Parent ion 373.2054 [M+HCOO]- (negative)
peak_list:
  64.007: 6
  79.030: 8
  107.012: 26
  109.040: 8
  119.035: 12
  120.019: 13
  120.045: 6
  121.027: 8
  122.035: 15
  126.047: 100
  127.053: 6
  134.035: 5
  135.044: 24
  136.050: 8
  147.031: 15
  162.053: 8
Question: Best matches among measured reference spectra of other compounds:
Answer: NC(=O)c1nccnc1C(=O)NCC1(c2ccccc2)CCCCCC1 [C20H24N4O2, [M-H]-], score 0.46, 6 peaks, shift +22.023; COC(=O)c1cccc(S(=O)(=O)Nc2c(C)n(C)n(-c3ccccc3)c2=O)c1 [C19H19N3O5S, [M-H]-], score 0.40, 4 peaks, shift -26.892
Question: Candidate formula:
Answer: C16H26F2N4O
Question: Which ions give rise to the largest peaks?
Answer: 147.031 C6H3N4O-, 126.047 C5H5FN3-, 122.035 C5H4N3O-
Question: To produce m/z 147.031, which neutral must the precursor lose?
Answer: C11H24F2O2
Question: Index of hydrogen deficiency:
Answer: 5
Question: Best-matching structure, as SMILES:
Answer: CC1CCC(C)(CNC(=O)Nc2cnn(C)c2C(F)F)C1(C)C
Question: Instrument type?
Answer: Bruker timsTOF Pro 2
Question: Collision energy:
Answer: 60 eV
Question: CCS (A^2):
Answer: 190.5
